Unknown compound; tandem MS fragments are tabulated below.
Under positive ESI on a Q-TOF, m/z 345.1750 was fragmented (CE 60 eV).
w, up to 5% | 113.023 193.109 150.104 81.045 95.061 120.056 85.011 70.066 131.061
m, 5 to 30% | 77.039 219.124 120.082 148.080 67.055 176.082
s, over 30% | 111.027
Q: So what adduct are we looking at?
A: [M+H]+
Q: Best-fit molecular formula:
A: C18H24N4OS
Q: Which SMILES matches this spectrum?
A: Cc1ccsc1CN(C(=O)c1ccc(N2CCCC2)nn1)C(C)C
